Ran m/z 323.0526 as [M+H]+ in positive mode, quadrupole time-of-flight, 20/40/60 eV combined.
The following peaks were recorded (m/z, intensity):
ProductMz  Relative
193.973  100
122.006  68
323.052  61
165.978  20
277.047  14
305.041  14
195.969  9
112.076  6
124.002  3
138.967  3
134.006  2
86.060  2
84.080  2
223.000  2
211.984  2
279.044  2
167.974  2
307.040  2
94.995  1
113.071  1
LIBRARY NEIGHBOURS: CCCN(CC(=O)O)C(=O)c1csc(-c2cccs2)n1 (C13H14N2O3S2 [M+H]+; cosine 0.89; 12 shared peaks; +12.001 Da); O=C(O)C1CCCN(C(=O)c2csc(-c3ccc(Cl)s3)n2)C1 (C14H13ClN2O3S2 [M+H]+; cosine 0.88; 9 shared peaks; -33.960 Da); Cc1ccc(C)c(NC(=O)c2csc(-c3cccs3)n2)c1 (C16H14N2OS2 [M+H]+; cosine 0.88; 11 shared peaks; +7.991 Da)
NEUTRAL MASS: 322.0446
CANDIDATE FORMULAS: C11H15FN2O4S2 (-1.3 ppm), C14H14N2O3S2 (+2.3 ppm), C11H19Cl2F2O2P (-4.5 ppm); 100 CHNOPSFCl formulas within 10 ppm
FORMULA: C14H14N2O3S2
PRECURSOR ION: C14H15N2O3S2+
GROUPS: carboxylic acid, amide, piperidine, thiophene, thiazole
SMILES: c1(-c2nc(C(=O)N3CCC(C(=O)O)CC3)cs2)cccs1
